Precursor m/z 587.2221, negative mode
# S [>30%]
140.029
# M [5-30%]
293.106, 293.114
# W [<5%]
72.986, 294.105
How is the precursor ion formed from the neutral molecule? [2M-H]-. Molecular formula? C13H18N4O2S. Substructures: alcohol, urea. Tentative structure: O=C(Nc1nnc(C2CC2)s1)NC1CC2CC(O)C1C2. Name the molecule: 1-(5-cyclopropyl-1,3,4-thiadiazol-2-yl)-3-[(1RS,2RS&,4SR,6SR&)-6-hydroxybicyclo[2.2.1]heptan-2-yl]urea. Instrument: Bruker timsTOF Pro 2. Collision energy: stepped 20/40/60 eV. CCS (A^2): 246.0.
